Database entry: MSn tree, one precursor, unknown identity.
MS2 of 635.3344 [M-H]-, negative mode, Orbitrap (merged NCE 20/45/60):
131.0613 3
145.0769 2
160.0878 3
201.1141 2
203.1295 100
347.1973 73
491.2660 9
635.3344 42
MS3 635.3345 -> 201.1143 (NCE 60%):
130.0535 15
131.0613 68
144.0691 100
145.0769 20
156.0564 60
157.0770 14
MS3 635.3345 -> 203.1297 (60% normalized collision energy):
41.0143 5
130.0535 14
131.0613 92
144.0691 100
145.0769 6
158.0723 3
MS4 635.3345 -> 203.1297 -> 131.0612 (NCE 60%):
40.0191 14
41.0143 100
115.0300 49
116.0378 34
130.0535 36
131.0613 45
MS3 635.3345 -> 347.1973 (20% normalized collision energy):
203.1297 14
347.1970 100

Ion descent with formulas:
C38H39N10- -(C18H16N4)-> C20H23N6-
Formula: C38H40N10
Smiles: Cc1ccc2nc(CN(CCN(Cc3nc4ccc(C)cc4[nH]3)Cc3nc4ccc(C)cc4[nH]3)Cc3nc4ccc(C)cc4[nH]3)[nH]c2c1
